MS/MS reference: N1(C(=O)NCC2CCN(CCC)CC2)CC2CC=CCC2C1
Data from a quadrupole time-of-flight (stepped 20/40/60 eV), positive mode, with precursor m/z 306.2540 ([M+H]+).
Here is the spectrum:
183.150(100%) <C10H19N2O+>, 306.255(31%) <C18H32N3O+>, 79.054(9%) <C6H7+>, 140.144(8%) <C9H18N+>, 98.097(6%) <C6H12N+>, 124.112(6%) <C8H14N+>, 91.054(5%) <C7H7+>, 107.086(4%) <C8H11+>, 141.103(4%) <C7H13N2O+>, 93.070(3%) <C7H9+>, 77.038(3%) <C6H5+>, 150.092(3%) <C9H12NO+>, 105.070(3%) <C8H9+>
